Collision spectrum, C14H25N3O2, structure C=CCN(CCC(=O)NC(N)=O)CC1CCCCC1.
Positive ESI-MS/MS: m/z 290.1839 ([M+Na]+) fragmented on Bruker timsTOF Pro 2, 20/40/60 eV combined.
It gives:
166.1597 <100>
290.1850 <77>
247.1773 <67>
84.0800 <58>
137.0331 <23>
273.1592 <16>
70.0636 <5>
248.1871 <4>
97.1021 <4>
167.1687 <3>
275.1622 <2>
Ion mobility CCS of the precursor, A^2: 176.8
